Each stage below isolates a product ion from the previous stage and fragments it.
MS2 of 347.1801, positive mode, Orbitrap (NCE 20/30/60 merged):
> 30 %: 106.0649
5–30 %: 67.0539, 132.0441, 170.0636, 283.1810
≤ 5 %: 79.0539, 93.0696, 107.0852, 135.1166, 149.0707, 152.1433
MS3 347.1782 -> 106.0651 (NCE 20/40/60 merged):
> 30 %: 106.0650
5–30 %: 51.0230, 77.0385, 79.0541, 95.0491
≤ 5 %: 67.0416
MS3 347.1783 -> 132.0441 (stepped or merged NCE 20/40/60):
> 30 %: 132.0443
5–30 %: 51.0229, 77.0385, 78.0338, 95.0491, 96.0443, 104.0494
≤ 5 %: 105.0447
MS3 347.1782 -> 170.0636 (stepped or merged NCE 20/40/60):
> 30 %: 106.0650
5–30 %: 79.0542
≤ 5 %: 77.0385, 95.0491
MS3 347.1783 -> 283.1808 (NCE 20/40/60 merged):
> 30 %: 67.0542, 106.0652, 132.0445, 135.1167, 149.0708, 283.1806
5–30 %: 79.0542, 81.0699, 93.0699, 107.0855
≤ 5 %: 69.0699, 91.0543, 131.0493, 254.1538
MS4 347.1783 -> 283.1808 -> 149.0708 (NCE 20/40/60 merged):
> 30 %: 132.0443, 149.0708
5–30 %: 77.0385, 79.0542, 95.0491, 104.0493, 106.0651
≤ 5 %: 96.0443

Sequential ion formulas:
C19H27N2O2S+ -(C12H19NO2S)-> C7H8N+
C19H27N2O2S+ -(C11H21NOS)-> C8H6NO+
C19H27N2O2S+ -(C11H15NO)-> C8H12NOS+
C19H27N2O2S+ -(CH4OS)-> C18H23N2O+ -(C10H14)-> C8H9N2O+
adduct	[M+H]+
formula	C19H26N2O2S
smiles	C[S+]([O-])Cc1ccccc1NC(=O)NC1CC2CC1C1CCCC21
